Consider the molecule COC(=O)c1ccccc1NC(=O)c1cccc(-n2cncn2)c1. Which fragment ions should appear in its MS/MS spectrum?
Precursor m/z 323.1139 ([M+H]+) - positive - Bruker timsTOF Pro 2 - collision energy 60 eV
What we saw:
75.0239 58
90.0343 999
102.0342 65
117.0452 928
139.0548 465
140.0509 278
144.0562 234
145.0402 723
146.0243 281
166.0659 433
172.0508 59
264.0781 55
